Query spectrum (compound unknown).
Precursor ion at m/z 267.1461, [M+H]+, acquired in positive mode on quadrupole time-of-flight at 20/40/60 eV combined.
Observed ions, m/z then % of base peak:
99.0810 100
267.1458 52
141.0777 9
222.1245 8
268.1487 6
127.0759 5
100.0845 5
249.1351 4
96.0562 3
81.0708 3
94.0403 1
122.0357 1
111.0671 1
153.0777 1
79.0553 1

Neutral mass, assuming [M+H]+: 267.1461 - 1.0073 = 266.1388 Da.
10 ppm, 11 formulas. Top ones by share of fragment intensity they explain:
C10H23N2O4P -2.7 ppm, 92%
C12H18N4O3 +3.5 ppm, 93%
C10H15FN8 -5.8 ppm, 81%
Scoring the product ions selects C12H18N4O3 (mass error +3.5 ppm, RDBE 6).
Assigned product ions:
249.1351 C12H17N4O2+, loss of water (H2O)
222.1245 C11H16N3O2+, loss of formamide (or NH3 + CO) (CH3NO)
141.0777 C5H9N4O+, loss of C7H10O2
127.0759 C7H11O2+, loss of C5H8N4O
99.0810 C6H11O+, loss of C6H8N4O2
96.0562 C4H6N3+, loss of C8H13NO3
Which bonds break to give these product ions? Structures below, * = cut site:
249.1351 *CCCC(C)(C*)C(=O)Nc1cnn(CC(N)=O)c1
222.1245 *Cn1cc(NC(=O)C2(C)CCCOC2)cn1
141.0777 *Nc1cnn(CC(N)=O)c1
127.0759 *C(=O)C1(C)CCCOC1
Formula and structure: C12H18N4O3; C1CCC(C)(C(=O)Nc2cnn(CC(N)=O)c2)CO1
